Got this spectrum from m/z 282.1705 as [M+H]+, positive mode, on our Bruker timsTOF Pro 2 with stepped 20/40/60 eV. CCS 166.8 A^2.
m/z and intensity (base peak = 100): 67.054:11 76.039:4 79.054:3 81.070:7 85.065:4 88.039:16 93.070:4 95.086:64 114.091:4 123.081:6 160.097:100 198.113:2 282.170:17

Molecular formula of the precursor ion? C15H24NO4+. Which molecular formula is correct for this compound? C15H23NO4. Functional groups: carboxylic acid; amide. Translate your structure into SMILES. O=C(O)CN(C(=O)CC1=CCCCC1)C1CCOCC1.
